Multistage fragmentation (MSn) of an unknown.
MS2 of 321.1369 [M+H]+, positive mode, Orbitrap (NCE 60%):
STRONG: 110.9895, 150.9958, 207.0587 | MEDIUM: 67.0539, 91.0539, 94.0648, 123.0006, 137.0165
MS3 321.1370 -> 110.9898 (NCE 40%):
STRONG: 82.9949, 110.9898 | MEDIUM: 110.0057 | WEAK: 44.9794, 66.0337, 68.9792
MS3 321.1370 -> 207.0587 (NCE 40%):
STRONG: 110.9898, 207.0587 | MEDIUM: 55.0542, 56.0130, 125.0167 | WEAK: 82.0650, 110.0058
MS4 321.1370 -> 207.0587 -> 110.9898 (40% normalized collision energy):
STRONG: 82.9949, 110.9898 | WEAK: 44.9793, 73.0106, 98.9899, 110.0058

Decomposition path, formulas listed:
C15H21N4O2S+ -(C5H10N2O)-> C10H11N2OS+
Formula	C15H20N4O2S
Smiles	C(C)(C)NC(=O)N1CCCC(c2nnc(-c3cccs3)o2)C1
